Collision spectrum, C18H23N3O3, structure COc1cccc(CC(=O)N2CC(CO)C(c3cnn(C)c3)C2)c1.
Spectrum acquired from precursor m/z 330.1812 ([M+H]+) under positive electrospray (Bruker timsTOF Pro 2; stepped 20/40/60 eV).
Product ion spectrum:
330.1822 100 C18H24N3O3+
182.1296 50 C9H16N3O+
121.0668 45 C8H9O+
153.1031 29 C8H13N2O+
91.0550 10 C7H7+
135.0924 9 C8H11N2+
95.0616 8 C5H7N2+
CCS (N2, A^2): 184.8
